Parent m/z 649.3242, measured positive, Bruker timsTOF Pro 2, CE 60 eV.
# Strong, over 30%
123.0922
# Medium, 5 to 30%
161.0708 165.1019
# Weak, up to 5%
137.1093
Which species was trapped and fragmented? [2M+H]+. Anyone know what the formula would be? C18H20N4O2. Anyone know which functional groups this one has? benzene ring, pyrazole. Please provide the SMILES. Cc1n[nH]c(C)c1C(C)Cc1nc(-c2ccc3c(c2)CCO3)no1.
